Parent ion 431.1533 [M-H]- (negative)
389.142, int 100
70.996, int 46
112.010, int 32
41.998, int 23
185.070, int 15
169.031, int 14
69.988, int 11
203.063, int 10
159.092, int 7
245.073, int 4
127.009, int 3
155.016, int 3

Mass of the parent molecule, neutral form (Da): 432.1620
Formula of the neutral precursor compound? C24H24N4O2S
Write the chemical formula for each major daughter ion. 389.142 C22H21N4OS-, 203.063 C11H11N2S-, 169.031 C6H7N3OS-, 159.092 C10H11N2-, 112.010 C4H4N2S-, 41.998 CNO-
What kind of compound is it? Indoles and derivatives / Indoles
Predicted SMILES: CC(=O)N(Cc1ccccc1)c1nc(C)c(C(=O)NCCc2c[nH]c3ccccc23)s1
Which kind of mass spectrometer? Orbitrap ID-X
CE: merged NCE 15/20/60
